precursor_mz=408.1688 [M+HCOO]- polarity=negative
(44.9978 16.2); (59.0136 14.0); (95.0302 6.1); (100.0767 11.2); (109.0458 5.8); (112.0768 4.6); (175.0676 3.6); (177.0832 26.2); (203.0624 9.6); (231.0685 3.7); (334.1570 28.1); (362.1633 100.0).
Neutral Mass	363.1707
Formula	C17H22FN5O3
Fragments	362.1633 C17H21FN5O3-; 100.0767 C5H10NO-; 59.0136 C2H3O2-
Smiles	Cc1c(NC(=O)N2CC(C)OC(CO)C2)nnn1Cc1cccc(F)c1
Instrument	Orbitrap ID-X, MSn scans merged into one pseudo-MS2
Collision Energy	NCE 15/20/40/60 merged
